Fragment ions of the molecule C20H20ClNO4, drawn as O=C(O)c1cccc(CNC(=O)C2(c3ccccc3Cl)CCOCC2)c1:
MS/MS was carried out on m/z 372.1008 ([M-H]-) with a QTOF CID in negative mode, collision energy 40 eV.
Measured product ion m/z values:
strong (>30%): 202.089 [C12H12NO2-]
medium (5-30%): 132.046 [C8H6NO-] 150.055 [C8H8NO2-] 176.036 [C9H6NO3-]
Ion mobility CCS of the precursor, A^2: 189.4
